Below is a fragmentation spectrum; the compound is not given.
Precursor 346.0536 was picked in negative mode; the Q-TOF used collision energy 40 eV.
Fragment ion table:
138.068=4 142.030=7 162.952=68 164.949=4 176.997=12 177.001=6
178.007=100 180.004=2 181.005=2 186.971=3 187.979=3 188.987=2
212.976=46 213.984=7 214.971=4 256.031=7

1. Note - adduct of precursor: [M-H]-
2. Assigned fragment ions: 213.984 C9H6Cl2NO-, 178.007 C9H5ClNO-, 162.952 C6H2Cl2F-, 138.068 C6H8N3O-
3. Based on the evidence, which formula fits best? C14H16Cl2FN3O2
4. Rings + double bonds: 7
5. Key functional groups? amide; urea; benzene ring; pyrrolidine; aryl fluoride; aryl chloride
6. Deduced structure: CC(NC(=O)C1CCCN1C(N)=O)c1cc(Cl)cc(Cl)c1F
